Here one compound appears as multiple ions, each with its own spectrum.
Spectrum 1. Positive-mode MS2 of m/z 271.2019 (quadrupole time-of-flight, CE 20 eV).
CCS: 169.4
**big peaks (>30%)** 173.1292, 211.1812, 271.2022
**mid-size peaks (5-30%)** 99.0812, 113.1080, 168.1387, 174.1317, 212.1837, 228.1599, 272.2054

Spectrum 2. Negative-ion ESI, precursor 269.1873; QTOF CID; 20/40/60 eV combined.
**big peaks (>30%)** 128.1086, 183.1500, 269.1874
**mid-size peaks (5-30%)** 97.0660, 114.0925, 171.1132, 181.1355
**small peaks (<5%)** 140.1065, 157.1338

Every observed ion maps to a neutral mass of 270.1946 from 271.2019 as [M+H]+, 270.1946 from 269.1873 as [M-H]-.
Q: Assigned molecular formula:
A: C14H26N2O3
Q: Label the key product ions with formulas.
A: from the [M+H]+ precursor, 228.1599 C12H22NO3+, 211.1812 C12H23N2O+, 173.1292 C8H17N2O2+, 168.1387 C10H18NO+, 113.1080 C6H13N2+
Q: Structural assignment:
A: CCC(C)CC(=O)N1CCN(C(C)CC(=O)O)CC1
